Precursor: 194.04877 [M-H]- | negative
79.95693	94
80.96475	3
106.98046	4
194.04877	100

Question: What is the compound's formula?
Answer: C6H13NO4S
Question: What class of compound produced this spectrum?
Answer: Oxazinanes / Morpholines
Question: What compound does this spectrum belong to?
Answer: MES
Question: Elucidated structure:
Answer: C1CN(CCS(=O)(=O)O)CCO1
Question: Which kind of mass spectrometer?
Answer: Orbitrap ID-X
Question: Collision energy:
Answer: stepped or merged NCE 20/45/60
